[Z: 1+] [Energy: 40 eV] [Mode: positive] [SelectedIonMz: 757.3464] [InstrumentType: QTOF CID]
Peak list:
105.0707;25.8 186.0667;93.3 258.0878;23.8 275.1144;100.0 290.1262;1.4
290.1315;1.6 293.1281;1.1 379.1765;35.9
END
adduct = [2M+H]+
precursor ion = C42H45N8O6+
formula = C21H22N4O3
rdbe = 13
smiles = Cc1nc(-c2cccc(C(=O)OC(C)C(=O)NC(C)c3ccccc3)c2)n[nH]1
